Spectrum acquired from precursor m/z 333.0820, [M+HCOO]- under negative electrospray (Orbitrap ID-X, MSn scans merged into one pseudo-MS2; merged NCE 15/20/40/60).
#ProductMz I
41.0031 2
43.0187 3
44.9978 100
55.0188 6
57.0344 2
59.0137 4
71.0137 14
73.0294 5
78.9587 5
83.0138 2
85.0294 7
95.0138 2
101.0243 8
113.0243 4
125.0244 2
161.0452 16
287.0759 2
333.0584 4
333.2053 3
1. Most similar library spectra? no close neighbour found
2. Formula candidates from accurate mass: C12H16O8 (-2.5 ppm), C10H22Cl2N2OS (+2.8 ppm), C15H19Cl2F (-3.4 ppm), C8H13ClN8O2 (-4.2 ppm), C6H12ClF3N8 (+4.3 ppm); 21 CHNOPSFCl formulas within 5 ppm
3. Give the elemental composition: C12H16O8
4. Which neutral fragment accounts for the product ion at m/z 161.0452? C7H8O5
5. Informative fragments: 113.0243 = hexuronic-acid or hexose ring fragment; 59.0137 = acetate or sugar cross-ring ion
6. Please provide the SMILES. Cc1occc(=O)c1OC1OC(CO)C(O)C(O)C1O
7. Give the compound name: Dianthoside
